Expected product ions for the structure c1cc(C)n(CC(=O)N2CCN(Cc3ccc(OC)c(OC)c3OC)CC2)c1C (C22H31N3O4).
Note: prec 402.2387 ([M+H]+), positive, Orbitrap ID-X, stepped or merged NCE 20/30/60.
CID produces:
Peak m/z	RA	annotation
181.0859	100	C10H13O3+
166.0625	69	C9H10O3+
136.0519	16	C8H8O2+
91.0542	5	C7H7+
151.0390	4	C8H7O3+
165.0547	3	C9H9O3+
